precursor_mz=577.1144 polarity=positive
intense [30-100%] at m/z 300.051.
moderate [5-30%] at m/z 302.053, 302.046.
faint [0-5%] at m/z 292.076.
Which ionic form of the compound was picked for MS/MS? [2M+Na]+
What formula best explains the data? C13H12ClN3O2
MS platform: Bruker timsTOF Pro 2
Collision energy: 20 eV
Collision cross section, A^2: 225.9
